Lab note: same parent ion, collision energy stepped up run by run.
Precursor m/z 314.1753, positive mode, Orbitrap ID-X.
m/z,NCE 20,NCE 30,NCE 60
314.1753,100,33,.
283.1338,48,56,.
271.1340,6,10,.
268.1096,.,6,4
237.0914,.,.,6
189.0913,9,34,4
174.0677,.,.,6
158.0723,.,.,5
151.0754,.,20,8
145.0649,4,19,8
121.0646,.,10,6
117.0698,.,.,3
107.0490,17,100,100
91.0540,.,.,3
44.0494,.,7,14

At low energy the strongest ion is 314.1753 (C19H24NO3+), but at high energy 107.0490 (C7H7O+) outgrows it.
1. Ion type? [M+H]+
2. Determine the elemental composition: C19H23NO3
3. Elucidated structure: COc1cc2c(cc1OC)C(Cc1ccc(O)cc1)N(C)CC2
4. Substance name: Armepavine
